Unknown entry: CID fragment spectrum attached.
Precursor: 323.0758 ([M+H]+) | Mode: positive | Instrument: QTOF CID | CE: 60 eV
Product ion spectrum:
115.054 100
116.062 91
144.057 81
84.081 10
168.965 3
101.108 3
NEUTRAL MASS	322.0681
FRAGMENTS	144.057 C10H8O+, 116.062 C9H8+, 115.054 C9H7+, 84.081 C5H10N+
FORMULA	C15H19BrN2O
GROUPS	amide; primary amine; benzene ring; pyrrolidine; aryl bromide
SMILES	NCC1CCN(C(=O)C2CC2c2cccc(Br)c2)C1
